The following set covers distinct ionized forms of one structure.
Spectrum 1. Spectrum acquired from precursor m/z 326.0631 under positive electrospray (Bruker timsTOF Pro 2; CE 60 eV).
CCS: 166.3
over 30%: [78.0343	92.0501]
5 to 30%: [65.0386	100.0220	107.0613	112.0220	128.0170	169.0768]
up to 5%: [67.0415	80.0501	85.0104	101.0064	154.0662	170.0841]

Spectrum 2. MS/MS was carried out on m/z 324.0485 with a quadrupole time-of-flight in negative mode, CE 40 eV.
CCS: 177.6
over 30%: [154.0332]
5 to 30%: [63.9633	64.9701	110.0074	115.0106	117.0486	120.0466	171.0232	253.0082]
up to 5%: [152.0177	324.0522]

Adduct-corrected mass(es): 325.0558 from 326.0631 as [M+H]+; 325.0558 from 324.0485 as [M-H]-.
FORMULA	C13H15N3O3S2
FRAGMENTS	from the [M-H]- precursor, 171.0232 C6H7N2O2S-; 154.0332 C7H8NOS-; 110.0074 C5H4NS-; 64.9701 HO2S-; 63.9633 O2S-
SMILES	CC(=O)NCc1ccc(S(=O)(=O)NCc2ccccn2)s1
